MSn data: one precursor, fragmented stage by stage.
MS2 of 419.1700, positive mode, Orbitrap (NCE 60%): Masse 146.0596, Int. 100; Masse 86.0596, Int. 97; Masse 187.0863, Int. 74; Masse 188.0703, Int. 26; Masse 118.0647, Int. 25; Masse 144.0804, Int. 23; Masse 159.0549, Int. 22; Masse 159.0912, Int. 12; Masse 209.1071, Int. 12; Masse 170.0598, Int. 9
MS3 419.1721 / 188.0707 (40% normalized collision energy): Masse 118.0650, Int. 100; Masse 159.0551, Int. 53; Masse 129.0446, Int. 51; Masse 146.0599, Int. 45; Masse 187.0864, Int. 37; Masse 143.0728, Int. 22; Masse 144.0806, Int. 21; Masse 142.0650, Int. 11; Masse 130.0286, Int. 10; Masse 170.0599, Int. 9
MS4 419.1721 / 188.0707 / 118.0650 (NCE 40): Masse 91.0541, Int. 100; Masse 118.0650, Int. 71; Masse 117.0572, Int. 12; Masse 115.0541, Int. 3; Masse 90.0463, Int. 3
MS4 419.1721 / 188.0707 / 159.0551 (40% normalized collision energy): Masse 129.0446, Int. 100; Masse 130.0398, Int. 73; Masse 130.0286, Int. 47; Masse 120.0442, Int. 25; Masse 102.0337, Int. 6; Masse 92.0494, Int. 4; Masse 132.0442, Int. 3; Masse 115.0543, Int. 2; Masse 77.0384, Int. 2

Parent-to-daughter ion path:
C23H23N4O4+, minus C12H13N3O2 gives C11H10NO2+, minus C3H2O2 gives C8H8N+
Which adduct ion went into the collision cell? [M+H]+
Molecular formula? C23H22N4O4
Which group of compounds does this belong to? Organic acids and derivatives / Carboxylic acids and derivatives
Top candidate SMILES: O=C(CCCn1cnc2ccccc2c1=O)NC(Cc1c[nH]c2ccccc12)C(=O)O
